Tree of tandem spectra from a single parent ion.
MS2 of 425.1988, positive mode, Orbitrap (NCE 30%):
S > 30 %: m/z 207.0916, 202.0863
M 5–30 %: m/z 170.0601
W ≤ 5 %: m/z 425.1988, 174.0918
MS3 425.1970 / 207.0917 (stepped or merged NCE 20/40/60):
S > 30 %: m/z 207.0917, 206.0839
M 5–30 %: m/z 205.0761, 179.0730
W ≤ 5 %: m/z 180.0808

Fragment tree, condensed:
C26H25N4O2+, minus C12H14N2O2 gives C14H11N2+
1. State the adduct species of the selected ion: [M+H]+
2. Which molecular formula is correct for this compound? C26H24N4O2
3. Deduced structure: COCCn1c(C(=O)NC(c2ccccc2)c2nc3ccccc3[nH]2)cc2ccccc21
